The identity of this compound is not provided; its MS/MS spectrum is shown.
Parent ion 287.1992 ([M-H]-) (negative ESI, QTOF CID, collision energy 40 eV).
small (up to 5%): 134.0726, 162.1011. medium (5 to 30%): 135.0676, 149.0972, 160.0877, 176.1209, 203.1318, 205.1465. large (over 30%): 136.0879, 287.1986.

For [M-H]- the neutral molecule weighs 287.1992 + 1.0073 = 288.2065.
At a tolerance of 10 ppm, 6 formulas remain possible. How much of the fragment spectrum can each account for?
C15H24N6 +0.8 ppm, 98%
C12H25FN6O -3.2 ppm, 72%
C14H28N2O4 +5.4 ppm, 22%
C14H29ClN4 -5.5 ppm, 17%
C19H28O2 -8.5 ppm, 16%
The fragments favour C15H24N6 (+0.8 ppm; RDBE 7).
Observed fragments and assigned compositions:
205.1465 C11H17N4-, loss of C4H6N2
176.1209 C10H14N3-, loss of C5H9N3
149.0972 C8H11N3-, loss of C7H12N3
136.0879 C7H10N3-, loss of C8H13N3
135.0676 C6H7N4-, loss of C9H16N2
Which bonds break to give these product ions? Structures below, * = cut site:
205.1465 *CN1CCCCC1c1n[nH]c(C(C)C)n1
176.1209 *C1CCCCN1Cc1cncn1C
Verdict: 1-[(1-methyl-1H-imidazol-5-yl)methyl]-2-[5-(propan-2-yl)-1H-1,2,4-triazol-3-yl]piperidine, formula C15H24N6, SMILES CC(C)c1nc(C2CCCCN2Cc2cncn2C)n[nH]1.
